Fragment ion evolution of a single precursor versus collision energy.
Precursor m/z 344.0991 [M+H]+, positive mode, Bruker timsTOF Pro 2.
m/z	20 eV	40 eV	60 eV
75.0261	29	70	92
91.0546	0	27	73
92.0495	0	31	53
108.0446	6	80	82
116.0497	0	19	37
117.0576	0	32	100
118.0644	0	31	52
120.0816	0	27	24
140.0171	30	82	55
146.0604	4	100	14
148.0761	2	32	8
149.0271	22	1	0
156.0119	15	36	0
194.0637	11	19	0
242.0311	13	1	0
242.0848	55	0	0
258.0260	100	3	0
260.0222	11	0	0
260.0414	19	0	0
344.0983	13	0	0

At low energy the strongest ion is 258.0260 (C10H12NO3S2+), but at high energy 117.0576 (C8H7N+) outgrows it.
1. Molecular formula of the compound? C15H21NO4S2
2. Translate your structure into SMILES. N(C(=O)C(C)SC)c1ccc(S(=O)(=O)CC2CCCO2)cc1
3. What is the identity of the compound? 2-(methylsulfanyl)-N-{4-[(oxolan-2-yl)methanesulfonyl]phenyl}propanamide
